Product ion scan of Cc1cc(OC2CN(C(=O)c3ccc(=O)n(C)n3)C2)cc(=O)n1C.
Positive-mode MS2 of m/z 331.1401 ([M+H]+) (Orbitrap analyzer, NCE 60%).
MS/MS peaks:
**abundant (over 30%)** 137.0343 [C6H5N2O2+] / 140.0704 [C7H10NO2+] / 155.0450
**less abundant (5 to 30%)** 53.0383 / 95.0124 / 109.0281 [C6H5O2+] / 109.0393 [C5H5N2O+] / 152.0705 [C8H10NO2+]
